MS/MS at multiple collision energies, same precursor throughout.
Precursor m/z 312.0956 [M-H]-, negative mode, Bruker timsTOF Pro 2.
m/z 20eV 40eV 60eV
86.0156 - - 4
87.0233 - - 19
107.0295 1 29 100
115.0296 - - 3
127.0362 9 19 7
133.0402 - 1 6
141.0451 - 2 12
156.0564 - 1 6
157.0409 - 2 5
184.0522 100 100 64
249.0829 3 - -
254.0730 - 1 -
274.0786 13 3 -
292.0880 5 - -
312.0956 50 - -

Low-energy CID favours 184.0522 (C10H6N3O-), whereas high-energy CID favours 107.0295 (C7H4F-).
1. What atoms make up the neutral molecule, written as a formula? C17H13F2N3O
2. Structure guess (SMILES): Cc1cc(F)c(C(=O)Nc2ccccc2-c2ncc[nH]2)cc1F
